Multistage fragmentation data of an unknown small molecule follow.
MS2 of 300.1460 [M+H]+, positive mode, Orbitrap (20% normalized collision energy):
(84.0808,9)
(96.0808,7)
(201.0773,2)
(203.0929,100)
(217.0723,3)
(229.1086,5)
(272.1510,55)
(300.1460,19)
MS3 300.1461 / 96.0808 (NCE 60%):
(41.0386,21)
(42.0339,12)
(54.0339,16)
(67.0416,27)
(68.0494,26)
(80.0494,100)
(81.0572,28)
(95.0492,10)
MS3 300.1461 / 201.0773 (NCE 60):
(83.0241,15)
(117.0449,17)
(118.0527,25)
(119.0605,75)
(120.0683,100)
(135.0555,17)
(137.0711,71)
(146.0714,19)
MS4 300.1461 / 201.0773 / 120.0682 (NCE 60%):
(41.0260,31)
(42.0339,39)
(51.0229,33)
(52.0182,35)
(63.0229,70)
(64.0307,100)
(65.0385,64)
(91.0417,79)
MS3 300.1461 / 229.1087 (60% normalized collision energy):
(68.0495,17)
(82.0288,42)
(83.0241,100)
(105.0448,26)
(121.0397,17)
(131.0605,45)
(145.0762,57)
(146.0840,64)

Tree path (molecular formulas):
C15H18N5O2+, minus C9H8N4O2 gives C6H10N+
C15H18N5O2+, minus C5H9NO gives C10H9N4O+, minus C3HN2O gives C7H8N2+
C15H18N5O2+, minus C3H5NO gives C12H13N4O+
1. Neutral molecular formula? C15H17N5O2
2. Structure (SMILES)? Cc1noc(-c2ccc(N3CCN(C4CC4)C(=O)C3)nc2)n1
